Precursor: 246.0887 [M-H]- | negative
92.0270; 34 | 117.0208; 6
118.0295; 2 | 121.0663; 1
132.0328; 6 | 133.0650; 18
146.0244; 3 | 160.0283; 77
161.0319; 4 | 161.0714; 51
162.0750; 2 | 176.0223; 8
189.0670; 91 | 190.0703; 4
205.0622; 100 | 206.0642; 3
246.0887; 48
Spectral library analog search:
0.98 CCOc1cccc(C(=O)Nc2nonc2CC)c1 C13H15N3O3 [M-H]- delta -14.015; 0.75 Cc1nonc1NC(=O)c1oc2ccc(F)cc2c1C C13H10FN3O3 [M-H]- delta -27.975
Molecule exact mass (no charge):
247.0957
Molecular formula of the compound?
C12H13N3O3
Note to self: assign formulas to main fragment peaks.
133.0650 C9H9O-; 117.0208 C7H3NO-
Write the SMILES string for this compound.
CCOc1cccc(C(=O)Nc2nonc2C)c1
Record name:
3-ethoxy-N-(4-methyl-1,2,5-oxadiazol-3-yl)benzamide
Instrument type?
Bruker timsTOF Pro 2
Which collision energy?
stepped 20/40/60 eV
CCS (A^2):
159.4
